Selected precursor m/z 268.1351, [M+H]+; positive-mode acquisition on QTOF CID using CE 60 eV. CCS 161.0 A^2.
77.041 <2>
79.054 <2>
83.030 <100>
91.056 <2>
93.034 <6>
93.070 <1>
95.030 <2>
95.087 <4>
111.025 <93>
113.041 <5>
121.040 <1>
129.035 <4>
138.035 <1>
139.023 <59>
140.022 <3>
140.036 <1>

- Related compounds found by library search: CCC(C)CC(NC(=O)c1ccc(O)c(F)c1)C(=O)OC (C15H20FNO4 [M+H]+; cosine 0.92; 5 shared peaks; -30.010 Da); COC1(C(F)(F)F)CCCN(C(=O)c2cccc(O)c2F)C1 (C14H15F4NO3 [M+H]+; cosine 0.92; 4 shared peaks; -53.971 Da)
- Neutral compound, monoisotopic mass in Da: 267.1271
- Formulas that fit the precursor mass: C14H18FNO3 (+2.8 ppm), C11H23Cl2N3 (+3.4 ppm), C10H17N7S (+4.5 ppm), C12H15F2N5 (-6.5 ppm); 16 CHNOPSFCl formulas within 10 ppm
- What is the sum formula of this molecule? C14H18FNO3
- Write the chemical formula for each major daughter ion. 113.041 C6H6FO+, 111.025 C6H4FO+, 95.087 C7H11+, 83.030 C5H4F+
- What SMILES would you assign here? O=C(NC1CCCCC1CO)c1ccc(F)c(O)c1
